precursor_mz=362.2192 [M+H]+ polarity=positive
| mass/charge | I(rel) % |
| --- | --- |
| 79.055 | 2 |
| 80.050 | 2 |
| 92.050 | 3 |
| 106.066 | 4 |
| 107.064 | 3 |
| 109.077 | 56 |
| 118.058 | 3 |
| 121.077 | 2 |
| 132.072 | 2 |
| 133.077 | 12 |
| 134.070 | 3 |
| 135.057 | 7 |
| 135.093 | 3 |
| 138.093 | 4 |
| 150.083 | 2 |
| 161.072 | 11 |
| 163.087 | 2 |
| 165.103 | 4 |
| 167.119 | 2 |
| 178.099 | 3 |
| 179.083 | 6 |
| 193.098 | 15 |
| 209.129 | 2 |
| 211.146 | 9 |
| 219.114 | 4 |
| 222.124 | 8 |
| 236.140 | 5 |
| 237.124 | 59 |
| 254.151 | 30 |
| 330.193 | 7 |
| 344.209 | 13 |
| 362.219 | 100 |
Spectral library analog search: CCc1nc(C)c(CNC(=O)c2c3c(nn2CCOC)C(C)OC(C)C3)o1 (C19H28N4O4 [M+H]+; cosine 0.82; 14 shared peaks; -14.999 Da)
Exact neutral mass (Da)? 361.2114
Anyone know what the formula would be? C18H27N5O3
Main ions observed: 344.209 C18H26N5O2+, 254.151 C12H20N3O3+, 237.124 C12H17N2O3+, 193.098 C10H13N2O2+, 109.077 C6H9N2+
Count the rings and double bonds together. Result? 8
Annotated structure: COCCn1nc2c(c1C(=O)NCc1[nH]nc(C)c1C)CC(C)OC2C
MS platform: Bruker timsTOF Pro 2
CE: stepped 20/40/60 eV
CCS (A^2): 194.1
